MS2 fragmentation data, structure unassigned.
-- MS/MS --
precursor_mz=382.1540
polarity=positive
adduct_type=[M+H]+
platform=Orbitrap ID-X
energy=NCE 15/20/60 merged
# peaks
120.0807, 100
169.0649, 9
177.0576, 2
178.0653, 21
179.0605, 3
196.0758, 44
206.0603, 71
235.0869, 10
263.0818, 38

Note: [M+H]+ assumed; M = 382.1540 - 1.0073 = 381.1467 Da.
The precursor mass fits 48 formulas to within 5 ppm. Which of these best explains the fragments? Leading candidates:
C17H16FN9O +1.4 ppm, 87%
C14H17F2N9O2 -1.6 ppm, 76%
C10H24N9O3PS +1.8 ppm, 84%
C24H19N3O2 -2.6 ppm, 100%
m/z 263.0818 is explained by C24H19N3O2 as C16H11N2O2+; no subformula of C17H16FN9O matches it.
C24H19N3O2 accounts for the largest share of fragment intensity and is selected (-2.6 ppm, RDBE 17).
Identify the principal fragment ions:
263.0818 C16H11N2O2+, loss of C8H9N
235.0869 C15H11N2O+, loss of C9H9NO
206.0603 C14H8NO+, loss of C10H12N2O
196.0758 C13H10NO+, loss of C11H10N2O
178.0653 C13H8N+, loss of C11H12N2O2
120.0807 C8H10N+, loss of C16H10N2O2
Pretty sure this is N#Cc1ccccc1-c1ccccc1C(=O)NCC(=O)N1CCc2ccccc21 - formula checks out as C24H19N3O2.
